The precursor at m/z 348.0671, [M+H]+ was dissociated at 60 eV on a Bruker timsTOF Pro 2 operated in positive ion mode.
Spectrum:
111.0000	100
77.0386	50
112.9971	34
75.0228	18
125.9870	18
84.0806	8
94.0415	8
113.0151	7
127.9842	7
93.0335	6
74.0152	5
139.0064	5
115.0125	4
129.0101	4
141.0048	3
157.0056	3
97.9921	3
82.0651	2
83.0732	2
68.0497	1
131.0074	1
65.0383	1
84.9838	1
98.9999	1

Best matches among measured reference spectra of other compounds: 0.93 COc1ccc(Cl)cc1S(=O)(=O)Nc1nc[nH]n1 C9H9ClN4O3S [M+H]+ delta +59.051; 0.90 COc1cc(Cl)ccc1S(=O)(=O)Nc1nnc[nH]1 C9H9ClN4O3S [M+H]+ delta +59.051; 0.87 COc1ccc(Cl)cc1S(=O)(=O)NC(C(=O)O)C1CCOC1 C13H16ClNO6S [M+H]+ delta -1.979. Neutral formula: C14H18ClNO5S. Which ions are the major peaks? 113.0151 C6H6Cl+; 111.0000 C6H4Cl+; 84.0806 C5H10N+; 77.0386 C6H5+; 75.0228 C6H3+. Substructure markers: 84.0806 = tetrahydropyridinium (piperidine type); 77.0386 = phenyl. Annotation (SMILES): COC(=O)C1CCCCN1S(=O)(=O)c1cc(Cl)ccc1OC. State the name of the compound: methyl 1-(5-chloro-2-methoxybenzenesulfonyl)piperidine-2-carboxylate.
